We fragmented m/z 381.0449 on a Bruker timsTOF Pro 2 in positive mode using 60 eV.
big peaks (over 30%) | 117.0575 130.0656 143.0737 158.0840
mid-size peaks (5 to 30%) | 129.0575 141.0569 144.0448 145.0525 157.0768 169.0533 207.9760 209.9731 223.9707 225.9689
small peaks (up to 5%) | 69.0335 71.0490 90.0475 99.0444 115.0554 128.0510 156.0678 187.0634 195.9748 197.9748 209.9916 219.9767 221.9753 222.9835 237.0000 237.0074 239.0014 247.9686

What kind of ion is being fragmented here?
[M+H]+
Q: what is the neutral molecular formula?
C16H17BrN2O4
Assigned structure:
O=C(NC(Cc1c[nH]c2ccc(Br)cc12)C(=O)O)C1CCOC1
